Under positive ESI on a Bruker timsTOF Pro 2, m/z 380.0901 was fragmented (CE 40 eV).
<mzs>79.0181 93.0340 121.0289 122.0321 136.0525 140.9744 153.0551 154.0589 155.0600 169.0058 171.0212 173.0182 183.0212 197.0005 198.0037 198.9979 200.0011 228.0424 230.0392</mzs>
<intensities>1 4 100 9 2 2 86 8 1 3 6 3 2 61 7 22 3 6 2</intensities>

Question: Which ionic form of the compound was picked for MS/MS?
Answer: [M+H]+
Question: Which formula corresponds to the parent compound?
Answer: C18H18ClNO6
Question: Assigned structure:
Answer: N(C)(Cc1cc(C(=O)OC)c(C)o1)C(=O)c1cc(Cl)c2c(c1)OCCO2
